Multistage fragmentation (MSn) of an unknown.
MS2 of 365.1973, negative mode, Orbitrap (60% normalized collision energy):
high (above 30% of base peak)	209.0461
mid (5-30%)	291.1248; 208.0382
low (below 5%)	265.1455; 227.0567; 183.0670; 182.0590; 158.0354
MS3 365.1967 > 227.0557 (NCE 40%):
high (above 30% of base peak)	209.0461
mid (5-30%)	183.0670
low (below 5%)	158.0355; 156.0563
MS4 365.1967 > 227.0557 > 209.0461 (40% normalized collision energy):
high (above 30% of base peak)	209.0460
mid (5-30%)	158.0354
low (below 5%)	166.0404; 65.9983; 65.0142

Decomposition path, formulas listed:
C21H25N4O2- -(C10H18)-> C11H7N4O2- -(H2O)-> C11H5N4O-
Question: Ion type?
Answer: [M-H]-
Question: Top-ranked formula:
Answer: C21H26N4O2
Question: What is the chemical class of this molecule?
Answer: Organoheterocyclic compounds > Diazanaphthalenes > Benzodiazines
Question: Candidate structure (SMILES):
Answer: CCC(C)OC(=O)c1c(N)n(C2CCCCC2)c2nc3ccccc3nc12
